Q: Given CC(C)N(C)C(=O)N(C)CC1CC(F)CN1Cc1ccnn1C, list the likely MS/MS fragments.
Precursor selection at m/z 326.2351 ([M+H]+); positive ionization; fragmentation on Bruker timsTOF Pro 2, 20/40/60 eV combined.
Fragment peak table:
BEGIN PEAKS
{95.061, 1.000},
{326.236, 0.753},
{196.125, 0.157},
{100.076, 0.124}
END PEAKS
Ion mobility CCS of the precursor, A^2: 173.1
